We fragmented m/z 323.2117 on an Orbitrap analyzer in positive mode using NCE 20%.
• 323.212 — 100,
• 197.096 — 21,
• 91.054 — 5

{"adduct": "[M+H]+", "formula": "C21H26N2O", "fragments": "197.096 C14H13O+, 91.054 C7H7+", "smiles": "c1ccccc1COc1ccccc1CNC1CN2CCC1CC2"}
